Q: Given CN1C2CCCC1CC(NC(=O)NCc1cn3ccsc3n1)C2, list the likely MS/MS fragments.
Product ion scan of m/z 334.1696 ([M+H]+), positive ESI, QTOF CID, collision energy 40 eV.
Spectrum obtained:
111.0016:3 120.0816:5[C8H10N+] 137.0171:100[C6H5N2S+] 138.1281:12[C9H16N+] 150.0916:10[C9H12NO+] 154.0443:5[C6H8N3S+] 181.1352:11[C10H17N2O+]
Ion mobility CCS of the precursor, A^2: 187.7
